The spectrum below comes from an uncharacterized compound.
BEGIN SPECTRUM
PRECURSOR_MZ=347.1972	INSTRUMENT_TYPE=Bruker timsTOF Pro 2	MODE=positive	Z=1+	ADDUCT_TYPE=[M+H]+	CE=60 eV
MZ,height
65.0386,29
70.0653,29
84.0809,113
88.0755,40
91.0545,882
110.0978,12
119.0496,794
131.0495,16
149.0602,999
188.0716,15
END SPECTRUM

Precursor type [M+H]+; M(neutral) = 347.1972 - 1.0073 = 346.1899 Da.
Exam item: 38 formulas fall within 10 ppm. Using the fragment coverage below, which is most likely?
C19H26N2O4 +1.9 ppm, 100%
C17H23FN6O -5.2 ppm, 100%
C19H27ClN4 -7.2 ppm, 100%
C15H22N8O2 +9.7 ppm, 100%
Tie-break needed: C19H26N2O4 = C19H27ClN4 on fragment coverage. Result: C19H26N2O4 (+1.9 ppm, RDBE 8).
Here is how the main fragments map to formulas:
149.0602 C9H9O2+, loss of C10H18N2O2
119.0496 C8H7O+, loss of C11H20N2O3
91.0545 C7H7+, loss of C12H20N2O4; benzyl/tropylium
88.0755 C4H10NO+, loss of C15H17NO3
84.0809 C5H10N+, loss of C14H17NO4; tetrahydropyridinium (piperidine type)
Proposed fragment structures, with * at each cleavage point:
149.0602 *C(C)c1ccc2c(c1)OCO2
88.0755 *N1CCC(O)C1
84.0809 *C1CCN(*)CC1
Hence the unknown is c1cc2c(cc1C(C)C(=O)N1CCC(N3CCC(O)C3)CC1)OCO2, corresponding to C19H26N2O4.
